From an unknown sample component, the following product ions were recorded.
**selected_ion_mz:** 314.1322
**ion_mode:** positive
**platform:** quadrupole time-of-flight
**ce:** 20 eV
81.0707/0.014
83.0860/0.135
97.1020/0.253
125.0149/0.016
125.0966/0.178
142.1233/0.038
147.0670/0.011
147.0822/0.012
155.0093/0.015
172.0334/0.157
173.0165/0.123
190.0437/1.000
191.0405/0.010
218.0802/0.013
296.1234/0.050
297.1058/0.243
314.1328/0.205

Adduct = [M+H]+
Formula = C16H21ClFNO2
Groups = amide; alcohol; benzene ring; aryl fluoride; aryl chloride
Smiles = CC1(CC(=O)NC(CO)c2cccc(Cl)c2F)CCCC1
